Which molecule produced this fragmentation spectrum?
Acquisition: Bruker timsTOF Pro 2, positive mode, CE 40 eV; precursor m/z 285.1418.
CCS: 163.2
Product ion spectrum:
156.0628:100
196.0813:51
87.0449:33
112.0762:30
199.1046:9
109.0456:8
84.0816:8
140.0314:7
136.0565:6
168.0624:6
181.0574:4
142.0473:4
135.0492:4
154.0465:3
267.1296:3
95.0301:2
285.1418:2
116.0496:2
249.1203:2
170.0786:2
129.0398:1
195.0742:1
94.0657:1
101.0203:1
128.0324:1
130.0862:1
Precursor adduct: [M+H]+. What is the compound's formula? C14H18F2N2O2. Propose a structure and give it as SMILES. O=C(O)CCCN1CCN(c2cc(F)ccc2F)CC1. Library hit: 4-[4-(2,5-difluorophenyl)piperazin-1-yl]butanoic acid.
